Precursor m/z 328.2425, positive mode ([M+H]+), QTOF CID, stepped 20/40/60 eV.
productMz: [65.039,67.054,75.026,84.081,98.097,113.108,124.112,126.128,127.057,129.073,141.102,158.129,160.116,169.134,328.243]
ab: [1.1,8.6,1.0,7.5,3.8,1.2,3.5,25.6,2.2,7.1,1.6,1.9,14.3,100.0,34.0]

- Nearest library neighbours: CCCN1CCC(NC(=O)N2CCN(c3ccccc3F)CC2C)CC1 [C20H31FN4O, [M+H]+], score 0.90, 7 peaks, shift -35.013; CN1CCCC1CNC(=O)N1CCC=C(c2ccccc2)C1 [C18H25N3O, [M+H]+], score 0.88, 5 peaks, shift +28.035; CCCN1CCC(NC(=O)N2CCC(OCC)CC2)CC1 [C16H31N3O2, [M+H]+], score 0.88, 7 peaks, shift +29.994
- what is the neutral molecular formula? C17H33N3OS
- For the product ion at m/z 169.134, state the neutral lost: C8H17NS
- Report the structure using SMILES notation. C(=O)(NC1CCN(CCC)CC1)N(C)C1CCC(SCC)C1
